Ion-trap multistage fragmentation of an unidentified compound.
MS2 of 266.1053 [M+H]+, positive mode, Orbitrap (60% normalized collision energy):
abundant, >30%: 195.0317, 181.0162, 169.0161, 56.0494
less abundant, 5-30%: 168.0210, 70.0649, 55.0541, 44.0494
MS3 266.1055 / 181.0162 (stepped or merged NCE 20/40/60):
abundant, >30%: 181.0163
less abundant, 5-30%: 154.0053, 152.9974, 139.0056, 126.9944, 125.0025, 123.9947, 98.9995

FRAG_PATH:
C13H17ClN3O+, minus C5H11N gives C8H6ClN2O+
FORMULA	C13H16ClN3O
SMILES	CC1CCN(c2nc3cc(Cl)ccc3o2)CCN1
